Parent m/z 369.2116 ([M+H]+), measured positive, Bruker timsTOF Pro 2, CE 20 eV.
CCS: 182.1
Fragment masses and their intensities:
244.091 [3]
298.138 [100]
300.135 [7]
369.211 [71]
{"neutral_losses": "C4H9N (pyrrolidine) to 298.138", "formula": "C21H28N4S", "groups": "tertiary amine; thioether; benzene ring; pyrrolidine", "smiles": "c1ccc(CSc2cncc(N3CCCC(N4CCCC4)CC3)n2)cc1"}
